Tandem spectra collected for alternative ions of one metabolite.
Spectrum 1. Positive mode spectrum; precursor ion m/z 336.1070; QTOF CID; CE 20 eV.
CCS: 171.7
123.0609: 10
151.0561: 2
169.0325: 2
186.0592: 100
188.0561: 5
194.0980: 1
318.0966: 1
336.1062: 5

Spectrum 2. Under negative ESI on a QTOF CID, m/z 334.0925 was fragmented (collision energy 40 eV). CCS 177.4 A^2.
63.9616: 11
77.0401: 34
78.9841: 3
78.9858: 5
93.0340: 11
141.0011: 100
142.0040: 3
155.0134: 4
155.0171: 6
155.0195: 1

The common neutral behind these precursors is 335.0997 from 336.1070 as [M+H]+; 335.0998 from 334.0925 as [M-H]-.
Formula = C17H18FNO3S
Fragments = from the [M+H]+ precursor, 123.0609 C8H8F+
Smiles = O=C(CCc1cccc(F)c1)NCCS(=O)(=O)c1ccccc1
